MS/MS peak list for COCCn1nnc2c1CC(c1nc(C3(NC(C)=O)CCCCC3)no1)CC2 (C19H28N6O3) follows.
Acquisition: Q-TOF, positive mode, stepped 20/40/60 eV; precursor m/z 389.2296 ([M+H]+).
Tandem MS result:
77.0386|3 <C6H5+>
79.0543|5 <C6H7+>
81.0700|4 <C6H9+>
94.0652|3 <C6H8N+>
98.0966|35 <C6H12N+>
120.0814|26 <C8H10N+>
123.0919|6 <C7H11N2+>
140.1078|4 <C8H14NO+>
152.1078|21
180.1066|3
208.1085|4 <C10H14N3O2+>
250.1306|21 <C11H16N5O2+>
330.1923|6 <C17H24N5O2+>
347.2188|3 <C17H27N6O2+>
361.2235|4
389.2304|100 <C19H29N6O3+>
Collision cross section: 188.9
